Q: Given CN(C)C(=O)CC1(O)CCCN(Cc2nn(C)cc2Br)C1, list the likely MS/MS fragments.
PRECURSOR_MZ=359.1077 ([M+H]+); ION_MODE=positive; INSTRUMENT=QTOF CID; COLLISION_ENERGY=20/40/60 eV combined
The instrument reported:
Strong: [172.971	268.045	341.098	359.108]
Medium: [96.081	296.040]
Weak: [93.045	152.108]
CCS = 173.3
